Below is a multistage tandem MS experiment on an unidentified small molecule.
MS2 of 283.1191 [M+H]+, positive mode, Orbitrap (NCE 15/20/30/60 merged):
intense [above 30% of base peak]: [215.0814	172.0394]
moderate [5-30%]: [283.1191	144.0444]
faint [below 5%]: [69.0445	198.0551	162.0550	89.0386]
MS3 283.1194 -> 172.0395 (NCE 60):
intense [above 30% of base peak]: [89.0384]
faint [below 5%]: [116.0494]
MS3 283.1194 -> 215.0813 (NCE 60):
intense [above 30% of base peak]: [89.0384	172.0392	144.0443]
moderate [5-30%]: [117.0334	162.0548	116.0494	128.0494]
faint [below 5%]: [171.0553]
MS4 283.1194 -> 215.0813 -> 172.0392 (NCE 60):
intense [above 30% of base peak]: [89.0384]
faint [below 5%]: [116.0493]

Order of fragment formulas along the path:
C15H15N4O2+ -(C5H9N3)-> C10H6NO2+
C15H15N4O2+ -(C3H4N2)-> C12H11N2O2+ -(C2H5N)-> C10H6NO2+
Q: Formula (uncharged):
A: C15H14N4O2
Q: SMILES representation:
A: O=C(NCCn1ccnc1)c1c[nH]c(=O)c2ccccc12
Q: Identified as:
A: EiM08-40244
